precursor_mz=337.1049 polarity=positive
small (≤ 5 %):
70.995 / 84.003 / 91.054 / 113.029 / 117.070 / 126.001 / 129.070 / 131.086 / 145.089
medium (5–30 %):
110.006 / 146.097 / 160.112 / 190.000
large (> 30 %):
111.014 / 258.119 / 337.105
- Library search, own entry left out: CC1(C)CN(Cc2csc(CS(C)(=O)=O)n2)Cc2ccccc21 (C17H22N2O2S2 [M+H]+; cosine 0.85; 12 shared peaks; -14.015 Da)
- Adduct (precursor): [M+H]+
- Determine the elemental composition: C16H20N2O2S2
- Anything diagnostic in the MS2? 91.054 = benzyl/tropylium
- Which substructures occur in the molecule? sulfone; tertiary amine; benzene ring; thiazole
- Canonical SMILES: CS(=O)(=O)Cc1nc(CN2CCc3ccccc3CC2)cs1
- Instrument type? Bruker timsTOF Pro 2
- Collision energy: stepped 20/40/60 eV
- CCS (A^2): 173.8
